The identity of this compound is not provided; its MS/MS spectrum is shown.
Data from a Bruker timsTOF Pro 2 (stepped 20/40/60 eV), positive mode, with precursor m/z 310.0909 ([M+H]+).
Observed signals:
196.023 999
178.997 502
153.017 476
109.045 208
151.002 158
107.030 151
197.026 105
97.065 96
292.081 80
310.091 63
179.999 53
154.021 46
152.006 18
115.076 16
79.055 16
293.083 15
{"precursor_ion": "C15H17FNO3S+", "fragments": "196.023 C9H7FNOS+, 178.997 C9H4FOS+, 153.017 C8H6FS+, 151.002 C8H4FS+, 109.045 C7H6F+", "formula": "C15H16FNO3S", "smiles": "O=C(NC1(CO)CCOCC1)c1cc2cc(F)ccc2s1"}
